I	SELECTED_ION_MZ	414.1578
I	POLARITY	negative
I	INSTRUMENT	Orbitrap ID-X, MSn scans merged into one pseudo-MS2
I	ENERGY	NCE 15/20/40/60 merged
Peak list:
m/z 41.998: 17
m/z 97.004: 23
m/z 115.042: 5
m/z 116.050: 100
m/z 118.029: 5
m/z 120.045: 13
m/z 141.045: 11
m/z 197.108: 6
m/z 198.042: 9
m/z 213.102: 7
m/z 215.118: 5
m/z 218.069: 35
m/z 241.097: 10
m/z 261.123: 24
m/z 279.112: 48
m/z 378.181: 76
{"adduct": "[M+Cl]-", "neutral_mass": "379.1896", "precursor_ion": "C22H25ClN3O3-", "fragments": "378.181 C22H24N3O3-, 261.123 C14H17N2O3-, 241.097 C14H13N2O2-, 213.102 C13H13N2O-, 141.045 C9H5N2-, 120.045 C7H6NO-, 116.050 C8H6N-, 41.998 CNO-", "neutral_losses": "ClH (hydrogen chloride) to 378.181", "diagnostic_ions": "41.998 = cyanate", "formula": "C22H25N3O3", "rdbe": "12", "groups": "amide, methoxy, benzene ring, indole", "smiles": "COc1ccc(CNC(=O)C(NC(=O)c2cc3ccccc3[nH]2)C(C)C)cc1", "name": "EiM08-08769"}
